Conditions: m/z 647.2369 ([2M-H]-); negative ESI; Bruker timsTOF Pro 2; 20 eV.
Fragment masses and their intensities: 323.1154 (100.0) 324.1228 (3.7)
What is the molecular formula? C17H16N4O3. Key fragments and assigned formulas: 323.1154 C17H15N4O3-.
